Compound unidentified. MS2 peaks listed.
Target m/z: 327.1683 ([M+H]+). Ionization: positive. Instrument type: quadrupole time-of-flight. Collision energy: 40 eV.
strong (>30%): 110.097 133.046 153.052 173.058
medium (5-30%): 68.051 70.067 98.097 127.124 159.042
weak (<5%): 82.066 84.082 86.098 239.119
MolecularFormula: C17H21F3N2O. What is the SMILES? C(F)(F)(F)c1ccccc1CCC(=O)N(C1CC1)C1CCNC1.
